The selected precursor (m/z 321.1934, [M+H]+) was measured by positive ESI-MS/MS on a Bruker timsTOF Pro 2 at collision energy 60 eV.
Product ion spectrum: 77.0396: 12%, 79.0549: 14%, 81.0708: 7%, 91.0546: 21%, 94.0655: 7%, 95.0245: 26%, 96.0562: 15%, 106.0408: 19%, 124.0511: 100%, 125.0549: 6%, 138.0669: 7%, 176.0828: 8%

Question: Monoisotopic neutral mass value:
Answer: 320.1848
Question: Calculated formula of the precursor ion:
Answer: C16H25N4O3+
Question: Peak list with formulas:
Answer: 124.0511 C5H6N3O+, 95.0245 C4H3N2O+, 91.0546 C7H7+
Question: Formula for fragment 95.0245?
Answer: C4H3N2O+
Question: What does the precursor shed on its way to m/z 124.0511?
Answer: C11H19NO2
Question: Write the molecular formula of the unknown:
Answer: C16H24N4O3
Question: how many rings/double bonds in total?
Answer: 7
Question: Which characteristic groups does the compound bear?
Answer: amide, aniline nitrogen, piperidine
Question: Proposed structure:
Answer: O1CCC(C(N)=O)C1C1CCN(c2cncc(OCC)n2)CC1
